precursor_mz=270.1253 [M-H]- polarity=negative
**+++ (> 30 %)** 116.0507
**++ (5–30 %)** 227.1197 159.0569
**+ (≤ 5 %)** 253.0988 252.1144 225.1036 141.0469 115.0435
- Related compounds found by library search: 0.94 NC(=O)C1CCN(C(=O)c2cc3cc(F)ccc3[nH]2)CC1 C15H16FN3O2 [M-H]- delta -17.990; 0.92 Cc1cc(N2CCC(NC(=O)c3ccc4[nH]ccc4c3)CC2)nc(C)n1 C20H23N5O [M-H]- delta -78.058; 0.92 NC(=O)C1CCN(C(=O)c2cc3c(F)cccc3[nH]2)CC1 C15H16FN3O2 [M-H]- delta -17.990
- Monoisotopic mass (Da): 271.1321
- Formulas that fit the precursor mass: C10H20F3N3S (-1.6 ppm), C9H23Cl2N5 (-1.8 ppm), C15H17N3O2 (+1.8 ppm); 19 CHNOPSFCl formulas within 10 ppm
- Molecular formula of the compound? C15H17N3O2
- What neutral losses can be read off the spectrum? CHNO (isocyanic acid) to 227.1197
- Compute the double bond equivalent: 9
- Report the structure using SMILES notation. c1cccc2[nH]c(C(=O)N3CCC(C(N)=O)CC3)cc12
- Instrument: Bruker timsTOF Pro 2
- Which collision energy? 40 eV
- Collision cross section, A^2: 162.7
